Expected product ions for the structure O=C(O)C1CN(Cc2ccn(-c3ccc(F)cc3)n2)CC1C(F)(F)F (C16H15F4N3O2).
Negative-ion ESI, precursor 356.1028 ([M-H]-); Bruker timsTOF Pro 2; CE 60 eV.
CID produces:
TALL [>30%]: m/z 134.042; 114.035
MEDIUM [5-30%]: m/z 161.053
CCS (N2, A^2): 182.9
